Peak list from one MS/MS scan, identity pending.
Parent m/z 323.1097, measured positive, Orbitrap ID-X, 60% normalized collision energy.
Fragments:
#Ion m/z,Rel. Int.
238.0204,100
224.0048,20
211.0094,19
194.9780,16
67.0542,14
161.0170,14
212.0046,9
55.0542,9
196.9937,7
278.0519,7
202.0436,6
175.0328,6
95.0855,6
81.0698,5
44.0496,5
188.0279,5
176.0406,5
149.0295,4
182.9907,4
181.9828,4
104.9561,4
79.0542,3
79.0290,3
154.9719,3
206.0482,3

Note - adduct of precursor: [M+H]+
Monoisotopic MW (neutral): 322.1019
Looking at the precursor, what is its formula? C15H20ClN4S+
Exercise: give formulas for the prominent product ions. 238.0204 C10H9ClN3S+, 224.0048 C9H7ClN3S+, 212.0046 C8H7ClN3S+, 196.9937 C8H6ClN2S+, 194.9780 C8H4ClN2S+, 161.0170 C8H5N2S+, 67.0542 C5H7+, 55.0542 C4H7+
m/z 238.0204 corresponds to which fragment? C10H9ClN3S+
Lost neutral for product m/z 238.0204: C5H11N
Q: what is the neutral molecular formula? C15H19ClN4S
Double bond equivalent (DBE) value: 8
Groups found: primary amine; piperidine; thiophene; aryl chloride
Resolved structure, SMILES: CC(N)C1CCCN(c2ccc(-c3ccc(Cl)s3)nn2)C1
